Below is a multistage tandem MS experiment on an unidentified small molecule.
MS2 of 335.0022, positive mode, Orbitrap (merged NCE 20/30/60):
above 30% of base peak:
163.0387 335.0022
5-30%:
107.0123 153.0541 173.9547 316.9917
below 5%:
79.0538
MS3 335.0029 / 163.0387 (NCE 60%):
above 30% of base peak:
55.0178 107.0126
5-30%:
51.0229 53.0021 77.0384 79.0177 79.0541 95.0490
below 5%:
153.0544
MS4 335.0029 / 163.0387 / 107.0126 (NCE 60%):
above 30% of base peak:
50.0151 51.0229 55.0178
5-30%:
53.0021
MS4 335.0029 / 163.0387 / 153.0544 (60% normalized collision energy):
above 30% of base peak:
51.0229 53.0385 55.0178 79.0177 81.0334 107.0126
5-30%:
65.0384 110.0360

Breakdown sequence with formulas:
C14H12BrN2O3+, minus C5H5BrN2 gives C9H7O3+, minus C3H4O gives C6H3O2+
Q: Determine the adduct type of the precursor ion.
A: [M+H]+
Q: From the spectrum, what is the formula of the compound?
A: C14H11BrN2O3
Q: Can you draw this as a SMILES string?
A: O=C(Nc1ccc(Br)cn1)c1ccc2c(c1)OCCO2
Q: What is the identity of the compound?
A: N-(5-bromopyridin-2-yl)-2,3-dihydro-1,4-benzodioxine-6-carboxamide
